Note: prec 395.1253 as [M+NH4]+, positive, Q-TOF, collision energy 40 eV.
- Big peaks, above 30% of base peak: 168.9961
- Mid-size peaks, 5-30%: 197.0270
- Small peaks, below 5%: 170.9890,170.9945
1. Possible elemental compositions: C13H23Cl2F2N3OS (+2.1 ppm), C11H19ClF3N5O2S (+3.9 ppm), C18H19NO6S (-4.9 ppm), C16H16ClN5O4 (+6.3 ppm), C18H17ClFN3O3 (-7.4 ppm); 129 CHNOPSFCl formulas within 10 ppm
2. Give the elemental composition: C18H19NO6S
3. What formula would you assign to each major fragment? 197.0270 C9H9O3S+; 168.9961 C7H5O3S+
4. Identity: methyl 2-{3-[2-(ethanesulfonyl)benzamido]phenoxy}acetate
5. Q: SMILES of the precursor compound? CCS(=O)(=O)c1ccccc1C(=O)Nc1cccc(OCC(=O)OC)c1
